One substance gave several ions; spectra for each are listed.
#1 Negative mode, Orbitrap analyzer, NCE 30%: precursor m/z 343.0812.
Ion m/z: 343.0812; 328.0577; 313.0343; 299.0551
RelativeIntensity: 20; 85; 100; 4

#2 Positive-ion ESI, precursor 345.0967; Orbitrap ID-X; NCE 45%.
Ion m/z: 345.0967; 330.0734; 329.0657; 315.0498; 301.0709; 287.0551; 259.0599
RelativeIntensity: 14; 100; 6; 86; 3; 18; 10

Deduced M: 344.0885 from 343.0812 as [M-H]-; 344.0894 from 345.0967 as [M+H]+.
1. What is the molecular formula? C18H16O7
2. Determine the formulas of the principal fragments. from the [M-H]- precursor, 328.0577 C17H12O7-; 313.0343 C16H9O7-; 299.0551 C16H11O6-
3. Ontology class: Phenylpropanoids and polyketides / Flavonoids
4. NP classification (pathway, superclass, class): Shikimates and Phenylpropanoids / Flavonoids
5. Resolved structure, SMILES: c1(O)cc(OC)cc2oc(-c3ccc(OC)c(O)c3)c(OC)c(=O)c12
6. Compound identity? Ayanin
